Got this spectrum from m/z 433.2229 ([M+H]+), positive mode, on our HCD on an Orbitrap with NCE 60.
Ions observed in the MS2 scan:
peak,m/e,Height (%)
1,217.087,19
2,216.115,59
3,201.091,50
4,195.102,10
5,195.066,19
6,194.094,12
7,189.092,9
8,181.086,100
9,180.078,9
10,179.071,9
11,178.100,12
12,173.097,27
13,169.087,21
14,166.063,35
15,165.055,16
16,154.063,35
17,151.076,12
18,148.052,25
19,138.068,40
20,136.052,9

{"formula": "C24H32O7", "precursor_ion": "C24H33O7+", "class": "Tetrahydrofuran lignans", "np_class": "Shikimates and Phenylpropanoids / Lignans / Furanoid lignans", "name": "(2R,3R,4R,5R)-3,4-dimethyl-2,5-bis(3,4,5-trimethoxyphenyl)oxolane", "smiles": "COc1cc(C2OC(c3cc(OC)c(OC)c(OC)c3)C(C)C2C)cc(OC)c1OC", "reported_from": "Virola surinamensis, Piper solmsianum, Beilschmiedia tsangii and others"}
